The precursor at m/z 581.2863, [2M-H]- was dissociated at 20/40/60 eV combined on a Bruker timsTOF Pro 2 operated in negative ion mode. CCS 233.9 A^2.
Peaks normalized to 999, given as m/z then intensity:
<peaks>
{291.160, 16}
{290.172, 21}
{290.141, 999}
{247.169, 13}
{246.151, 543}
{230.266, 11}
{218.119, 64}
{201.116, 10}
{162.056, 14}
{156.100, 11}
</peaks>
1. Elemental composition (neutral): C16H21NO4
2. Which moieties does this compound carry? carboxylic acid, amide, benzene ring
3. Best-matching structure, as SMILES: Cc1ccc(NC(=O)C2OCCC2C(C)C)cc1C(=O)O
